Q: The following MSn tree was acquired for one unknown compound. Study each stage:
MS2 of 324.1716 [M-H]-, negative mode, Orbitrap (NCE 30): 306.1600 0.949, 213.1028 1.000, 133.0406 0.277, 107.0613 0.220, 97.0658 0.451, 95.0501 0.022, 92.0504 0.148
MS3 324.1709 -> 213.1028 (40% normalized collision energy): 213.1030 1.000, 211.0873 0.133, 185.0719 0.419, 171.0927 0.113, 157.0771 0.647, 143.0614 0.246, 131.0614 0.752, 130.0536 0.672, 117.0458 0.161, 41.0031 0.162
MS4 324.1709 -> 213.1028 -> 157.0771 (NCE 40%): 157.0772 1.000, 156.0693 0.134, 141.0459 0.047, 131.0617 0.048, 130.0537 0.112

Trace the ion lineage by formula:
C19H22N3O2- -(C6H9NO)-> C13H13N2O- -(C3H4O)-> C10H9N2-
formula: C19H23N3O2
smiles: C(CCCC(=O)Nc1ccccc1N)CC(=O)Nc1ccccc1
